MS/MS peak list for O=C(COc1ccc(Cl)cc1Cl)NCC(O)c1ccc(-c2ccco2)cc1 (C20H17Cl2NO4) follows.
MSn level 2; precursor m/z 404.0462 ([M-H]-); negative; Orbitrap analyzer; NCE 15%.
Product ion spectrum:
75.008:100 61.988:37 160.956:23 159.972:7
